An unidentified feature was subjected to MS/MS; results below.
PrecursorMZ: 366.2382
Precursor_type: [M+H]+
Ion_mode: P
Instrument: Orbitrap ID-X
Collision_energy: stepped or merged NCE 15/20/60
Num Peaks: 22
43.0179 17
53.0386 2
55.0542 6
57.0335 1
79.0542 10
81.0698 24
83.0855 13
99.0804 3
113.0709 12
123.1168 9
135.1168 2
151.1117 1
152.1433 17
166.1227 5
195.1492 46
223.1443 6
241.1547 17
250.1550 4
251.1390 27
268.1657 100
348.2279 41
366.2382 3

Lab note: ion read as [M+H]+, so M = 366.2382 - 1.0073 = 365.2309 Da.
Only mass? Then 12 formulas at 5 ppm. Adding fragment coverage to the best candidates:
C17H33F2N3OS -0.9 ppm, 97%
C19H31N3O4 -1.5 ppm, 100%
C12H28FN9O3 +2.8 ppm, 87%
Since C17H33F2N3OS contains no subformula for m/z 223.1443, and C19H31N3O4 yields C12H19N2O2+, the latter is preferred.
Of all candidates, C19H31N3O4 explains the product ions best (-1.5 ppm, RDBE 6).
Main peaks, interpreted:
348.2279 C19H30N3O3+, loss of water (H2O)
268.1657 C13H22N3O3+, loss of C6H10O
251.1390 C13H19N2O3+, loss of C6H13NO
241.1547 C12H21N2O3+, loss of C7H11NO
195.1492 C11H19N2O+, loss of C8H13NO3
81.0698 C6H9+, loss of C13H23N3O4
43.0179 C2H3O+, loss of C17H29N3O3
Substructure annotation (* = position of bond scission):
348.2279 *CC(C)(NC(=O)CN1C(=O)NC2(CC(C)CC(C)(C)C2)C1=O)C1CC1
268.1657 *NC(=O)CN1C(=O)NC2(CC(C)CC(C)(C)C2)C1=O
251.1390 *C(=O)CN1C(=O)NC2(CC(C)CC(C)(C)C2)C1=O
81.0698 *CC(*)(C)C1CC1
What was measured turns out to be C1(=O)N(CC(=O)NC(C)(CO)C2CC2)C(=O)NC12CC(C)CC(C)(C)C2, i.e. C19H31N3O4.
